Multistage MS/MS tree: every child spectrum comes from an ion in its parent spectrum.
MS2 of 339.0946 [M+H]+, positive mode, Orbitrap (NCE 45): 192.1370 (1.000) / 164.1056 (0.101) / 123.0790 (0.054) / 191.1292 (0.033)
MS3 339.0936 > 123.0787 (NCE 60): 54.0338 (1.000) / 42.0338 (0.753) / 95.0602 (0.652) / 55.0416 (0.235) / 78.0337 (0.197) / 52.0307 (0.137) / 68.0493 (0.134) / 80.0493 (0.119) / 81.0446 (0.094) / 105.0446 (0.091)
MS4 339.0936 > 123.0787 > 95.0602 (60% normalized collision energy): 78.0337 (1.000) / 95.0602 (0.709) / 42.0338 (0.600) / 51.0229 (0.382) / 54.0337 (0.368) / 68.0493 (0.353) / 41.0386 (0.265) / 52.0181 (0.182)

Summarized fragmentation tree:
C14H19N4O2S2+ -(C8H10NO2S2)-> C6H9N3+ -(CH2N)-> C5H7N2+
FORMULA	C14H18N4O2S2
SMILES	Cc1nc(N2CCCC2)nc(C)c1NS(=O)(=O)c1cccs1
